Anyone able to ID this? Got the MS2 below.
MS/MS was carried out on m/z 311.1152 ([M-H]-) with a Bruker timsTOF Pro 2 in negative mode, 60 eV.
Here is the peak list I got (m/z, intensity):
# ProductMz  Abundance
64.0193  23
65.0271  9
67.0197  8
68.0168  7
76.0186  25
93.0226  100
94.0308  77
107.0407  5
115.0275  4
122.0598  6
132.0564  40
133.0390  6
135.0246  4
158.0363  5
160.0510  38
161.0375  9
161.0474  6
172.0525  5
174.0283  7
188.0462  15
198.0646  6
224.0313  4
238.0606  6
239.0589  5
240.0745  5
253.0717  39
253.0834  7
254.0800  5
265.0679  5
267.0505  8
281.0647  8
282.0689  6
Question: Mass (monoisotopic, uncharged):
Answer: 312.1222
Question: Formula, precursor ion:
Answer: C16H15N4O3-
Question: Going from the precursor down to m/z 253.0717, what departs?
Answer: C3H6O
Question: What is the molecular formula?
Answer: C16H16N4O3
Question: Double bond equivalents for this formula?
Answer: 11
Question: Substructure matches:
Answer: amide; pyridine; furan; pyrazole
Question: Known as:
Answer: 6-ethoxy-N-[3-(furan-2-yl)-1-methyl-1H-pyrazol-5-yl]pyridine-3-carboxamide
Question: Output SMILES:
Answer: CCOc1ccc(C(=O)Nc2cc(-c3ccco3)nn2C)cn1
